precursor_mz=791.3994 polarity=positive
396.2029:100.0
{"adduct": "[2M+H]+", "formula": "C21H25N5O3", "instrument": "Bruker timsTOF Pro 2", "collision_energy": "20 eV", "ccs": "276.1"}
